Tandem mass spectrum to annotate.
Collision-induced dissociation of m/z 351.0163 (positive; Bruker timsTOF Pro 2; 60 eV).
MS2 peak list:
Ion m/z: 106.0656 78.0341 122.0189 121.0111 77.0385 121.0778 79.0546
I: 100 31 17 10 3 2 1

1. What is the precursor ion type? [M+H]+
2. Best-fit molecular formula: C15H15BrN2OS
3. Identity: 2-[(4-bromophenyl)sulfanyl]-N-[1-(pyridin-2-yl)ethyl]acetamide
4. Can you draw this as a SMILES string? CC(NC(=O)CSc1ccc(Br)cc1)c1ccccn1
